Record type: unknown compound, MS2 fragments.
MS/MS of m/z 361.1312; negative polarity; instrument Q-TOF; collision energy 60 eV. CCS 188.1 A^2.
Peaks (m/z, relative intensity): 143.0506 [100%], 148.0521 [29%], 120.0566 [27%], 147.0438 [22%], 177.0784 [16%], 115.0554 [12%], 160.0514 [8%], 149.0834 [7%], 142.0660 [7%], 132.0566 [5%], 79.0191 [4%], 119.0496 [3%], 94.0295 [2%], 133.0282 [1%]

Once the [M-H]- adduct is accounted for, M = 361.1312 + 1.0073 = 362.1385 Da.
A 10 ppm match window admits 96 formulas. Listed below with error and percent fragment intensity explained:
C13H18N10OS -0.3 ppm, 100%
C17H19FN4O4 -1.5 ppm, 100%
C20H18N4O3 +1.6 ppm, 100%
C10H16F2N10O3 +2.7 ppm, 100%
C18H23N2O4P -2.9 ppm, 100%
Equal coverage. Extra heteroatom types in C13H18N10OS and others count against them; C20H18N4O3 stands (+1.6 ppm, RDBE 14).
Assign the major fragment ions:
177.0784 C8H9N4O-, loss of C12H8O2
160.0514 C8H6N3O-, loss of C12H11NO2
149.0834 C7H9N4-, loss of C13H8O3
148.0521 C7H6N3O-, loss of C13H11NO2
143.0506 C10H7O-, loss of C10H10N4O2
120.0566 C6H6N3-, loss of C14H11NO3
115.0554 C9H7-, loss of C11H10N4O3
Which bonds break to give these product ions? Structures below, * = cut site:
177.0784 *NCCc1nnc(-c2ccco2)[nH]1
160.0514 *CCc1nnc(-c2ccco2)[nH]1
148.0521 *Cc1nnc(-c2ccco2)[nH]1
143.0506 *Oc1ccc2ccccc2c1
Pretty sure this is C(Cc1nnc(-c2ccco2)[nH]1)NC(=O)COc1ccc2ccccc2c1 - formula checks out as C20H18N4O3.
